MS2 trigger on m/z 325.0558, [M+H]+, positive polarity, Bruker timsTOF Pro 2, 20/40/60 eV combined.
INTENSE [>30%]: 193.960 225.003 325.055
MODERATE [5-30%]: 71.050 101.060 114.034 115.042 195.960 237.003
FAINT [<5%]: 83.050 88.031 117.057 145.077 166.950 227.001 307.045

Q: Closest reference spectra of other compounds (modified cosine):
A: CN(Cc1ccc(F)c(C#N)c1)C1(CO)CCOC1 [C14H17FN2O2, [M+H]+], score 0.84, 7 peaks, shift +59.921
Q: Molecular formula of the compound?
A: C14H17BrN2O2
Q: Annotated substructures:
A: alcohol, tertiary amine, nitrile, benzene ring, aryl bromide
Q: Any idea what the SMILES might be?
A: CN(Cc1cc(C#N)ccc1Br)C1(CO)CCOC1
